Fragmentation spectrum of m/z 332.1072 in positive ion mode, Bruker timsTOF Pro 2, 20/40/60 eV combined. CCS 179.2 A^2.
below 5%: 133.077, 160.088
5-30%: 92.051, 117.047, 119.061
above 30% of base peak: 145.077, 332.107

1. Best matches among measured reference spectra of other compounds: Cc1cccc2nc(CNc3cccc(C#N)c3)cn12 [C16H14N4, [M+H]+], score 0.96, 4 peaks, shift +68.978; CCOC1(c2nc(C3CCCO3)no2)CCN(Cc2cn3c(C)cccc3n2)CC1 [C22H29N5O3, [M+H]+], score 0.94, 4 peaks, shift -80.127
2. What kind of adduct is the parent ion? [M+H]+
3. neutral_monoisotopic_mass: 331.0991
4. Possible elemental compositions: C16H15ClFN5 (-0.2 ppm), C12H20ClF2NO5 (+0.4 ppm), C16H17N3O3S (+2.6 ppm), C10H18N7O2PS (+5.7 ppm); 69 CHNOPSFCl formulas within 10 ppm
5. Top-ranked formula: C16H17N3O3S
6. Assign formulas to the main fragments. 145.077 C9H9N2+; 119.061 C7H7N2+
7. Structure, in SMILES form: COc1ccc(S(=O)(=O)NCc2cn3c(C)cccc3n2)cc1
8. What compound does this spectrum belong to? 4-methoxy-N-({5-methylimidazo[1,2-a]pyridin-2-yl}methyl)benzene-1-sulfonamide
